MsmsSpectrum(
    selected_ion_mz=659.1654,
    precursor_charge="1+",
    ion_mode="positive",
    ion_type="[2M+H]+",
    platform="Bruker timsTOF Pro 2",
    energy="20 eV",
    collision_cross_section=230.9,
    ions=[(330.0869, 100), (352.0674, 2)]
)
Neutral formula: C14H11F4N3O2.
